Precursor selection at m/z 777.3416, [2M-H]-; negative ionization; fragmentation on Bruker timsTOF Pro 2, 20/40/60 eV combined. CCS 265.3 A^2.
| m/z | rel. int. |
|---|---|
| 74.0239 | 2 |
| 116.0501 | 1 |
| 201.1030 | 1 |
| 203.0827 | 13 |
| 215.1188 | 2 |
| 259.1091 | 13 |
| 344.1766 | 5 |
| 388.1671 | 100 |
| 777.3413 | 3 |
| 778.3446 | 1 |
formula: C23H23N3O3
fragments: 388.1671 C23H22N3O3-, 259.1091 C14H15N2O3-, 203.0827 C11H11N2O2-
class: Carboxylic acids and derivatives
smiles: O=C(CCCc1c[nH]c2ccccc12)NC(Cc1c[nH]c2ccccc12)C(=O)O
name: 3-(1H-indol-3-yl)-2-[4-(1H-indol-3-yl)butanamido]propanoic acid
